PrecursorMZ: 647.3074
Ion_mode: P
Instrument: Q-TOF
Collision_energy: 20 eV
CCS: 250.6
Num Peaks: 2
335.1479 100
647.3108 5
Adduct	[2M+Na]+
Formula	C17H20N4O2
Precursor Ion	C34H40N8NaO4+
